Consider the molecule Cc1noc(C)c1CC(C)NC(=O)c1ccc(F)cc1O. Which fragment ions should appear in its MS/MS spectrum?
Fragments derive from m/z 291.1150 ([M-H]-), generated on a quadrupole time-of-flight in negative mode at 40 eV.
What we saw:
83.051 | 25
91.020 | 106
92.051 | 36 [C6H6N-]
109.010 | 136 [C6H2FO-]
110.018 | 267 [C6H3FO-]
110.062 | 138 [C6H8NO-]
111.026 | 999 [C6H4FO-]
136.021 | 457 [C7H3FNO-]
138.012 | 72 [C7H3FO2-]
153.103 | 80 [C8H13N2O-]
154.031 | 620 [C7H5FNO2-]
180.047 | 559 [C9H7FNO2-]
190.066 | 80
208.077 | 45
250.089 | 31
Ion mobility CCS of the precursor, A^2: 167.9
